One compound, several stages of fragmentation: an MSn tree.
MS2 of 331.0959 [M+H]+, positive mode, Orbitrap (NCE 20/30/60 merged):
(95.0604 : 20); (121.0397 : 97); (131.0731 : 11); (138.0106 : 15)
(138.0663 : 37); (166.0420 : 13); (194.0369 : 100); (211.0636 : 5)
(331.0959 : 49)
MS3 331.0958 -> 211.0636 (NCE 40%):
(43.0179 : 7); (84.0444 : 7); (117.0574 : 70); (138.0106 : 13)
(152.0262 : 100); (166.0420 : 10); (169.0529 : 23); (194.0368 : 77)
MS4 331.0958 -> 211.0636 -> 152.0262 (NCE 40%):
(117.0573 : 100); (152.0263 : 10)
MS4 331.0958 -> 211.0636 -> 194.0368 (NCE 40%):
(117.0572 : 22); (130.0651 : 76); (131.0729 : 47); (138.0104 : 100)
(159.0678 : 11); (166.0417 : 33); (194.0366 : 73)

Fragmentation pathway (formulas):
C16H16ClN4O2+ -(C6H4N2O)-> C10H12ClN2O+ -(C2H5NO)-> C8H7ClN+
C16H16ClN4O2+ -(C6H4N2O)-> C10H12ClN2O+ -(H3N)-> C10H9ClNO+
- Molecular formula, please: C16H15ClN4O2
- Canonical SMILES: O=C(Nc1cccnc1)NC1CC(=O)N(c2ccc(Cl)cc2)C1
